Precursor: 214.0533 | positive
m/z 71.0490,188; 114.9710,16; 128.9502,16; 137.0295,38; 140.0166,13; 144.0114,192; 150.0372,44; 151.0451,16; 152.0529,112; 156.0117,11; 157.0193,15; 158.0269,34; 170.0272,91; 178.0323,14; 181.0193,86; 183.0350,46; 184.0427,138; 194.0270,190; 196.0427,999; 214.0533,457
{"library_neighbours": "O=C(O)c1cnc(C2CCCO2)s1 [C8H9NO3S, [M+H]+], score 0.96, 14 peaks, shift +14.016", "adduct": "[M+H]+", "formula": "C9H11NO3S", "fragments": "196.0427 C9H10NO2S+; 184.0427 C8H10NO2S+; 152.0529 C8H10NS+; 144.0114 C5H6NO2S+; 71.0490 C4H7O+", "groups": "carboxylic acid, thiazole", "smiles": "Cc1nc(C2CCCO2)sc1C(=O)O", "name": "4-methyl-2-(oxolan-2-yl)-1,3-thiazole-5-carboxylic acid", "instrument": "Orbitrap ID-X", "collision_energy": "NCE 30"}
